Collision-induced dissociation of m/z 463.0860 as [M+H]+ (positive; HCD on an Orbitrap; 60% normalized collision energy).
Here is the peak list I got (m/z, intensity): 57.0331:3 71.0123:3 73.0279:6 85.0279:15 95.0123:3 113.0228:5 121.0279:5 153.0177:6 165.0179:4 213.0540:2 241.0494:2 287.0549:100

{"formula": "C21H18O12", "smiles": "O=C(O)C1OC(Oc2c(-c3ccc(O)cc3)oc3cc(O)cc(O)c3c2=O)C(O)C(O)C1O", "name": "Kaempferol 3-O-glucuronide"}
